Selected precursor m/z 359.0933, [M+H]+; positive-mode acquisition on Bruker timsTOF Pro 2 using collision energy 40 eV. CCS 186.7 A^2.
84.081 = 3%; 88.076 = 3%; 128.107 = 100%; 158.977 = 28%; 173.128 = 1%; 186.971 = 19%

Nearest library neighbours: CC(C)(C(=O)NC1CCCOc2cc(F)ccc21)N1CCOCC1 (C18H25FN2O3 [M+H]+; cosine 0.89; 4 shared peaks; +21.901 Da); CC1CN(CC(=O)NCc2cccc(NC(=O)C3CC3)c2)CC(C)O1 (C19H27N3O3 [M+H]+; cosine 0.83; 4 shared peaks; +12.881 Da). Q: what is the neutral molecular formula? C16H20Cl2N2O3. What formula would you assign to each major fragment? 186.971 C8H5Cl2O+; 158.977 C7H5Cl2+; 128.107 C7H14NO+. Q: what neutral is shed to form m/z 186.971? C8H16N2O2. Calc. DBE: 7. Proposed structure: c12ccc(Cl)c(Cl)c1OCC2NC(=O)C(C)(C)N1CCOCC1.
